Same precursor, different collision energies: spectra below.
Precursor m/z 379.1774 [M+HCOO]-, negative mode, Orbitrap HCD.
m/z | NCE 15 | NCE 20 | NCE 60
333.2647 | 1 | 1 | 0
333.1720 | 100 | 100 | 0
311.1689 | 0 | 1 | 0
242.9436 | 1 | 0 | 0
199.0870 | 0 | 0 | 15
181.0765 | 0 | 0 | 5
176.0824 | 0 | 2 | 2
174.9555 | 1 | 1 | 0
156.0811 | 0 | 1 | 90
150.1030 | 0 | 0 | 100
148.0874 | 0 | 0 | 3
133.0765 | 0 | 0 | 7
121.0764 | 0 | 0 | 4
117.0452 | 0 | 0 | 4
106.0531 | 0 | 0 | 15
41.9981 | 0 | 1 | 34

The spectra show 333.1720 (C20H21N4O-) as the strongest signal at low energy, with 150.1030 (C8H12N3-) taking its place at high energy.
1. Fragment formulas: 333.1720 C20H21N4O-, 199.0870 C12H11N2O-, 156.0811 C11H10N-, 150.1030 C8H12N3-, 106.0531 C6H6N2-, 41.9981 CNO-
2. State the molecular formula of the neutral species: C20H22N4O
3. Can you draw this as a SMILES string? O=C(c1ccc(Cc2ccccc2)[nH]1)N1CCCCC1c1ncc[nH]1
